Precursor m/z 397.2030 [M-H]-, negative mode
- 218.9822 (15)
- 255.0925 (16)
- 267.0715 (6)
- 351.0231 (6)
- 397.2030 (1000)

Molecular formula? C22H27FN4O2
What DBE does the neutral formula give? 11
Chemical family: Indoles and derivatives / Indolines
Groups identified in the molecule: amide; lactam; tertiary amine; benzene ring; aryl fluoride
What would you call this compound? Sunitinib
Which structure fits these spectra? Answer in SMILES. CCN(CC)CCNC(=O)c1c(C)[nH]c(C=C2C(=O)Nc3ccc(F)cc32)c1C
MS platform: Orbitrap ID-X
CE: NCE 20
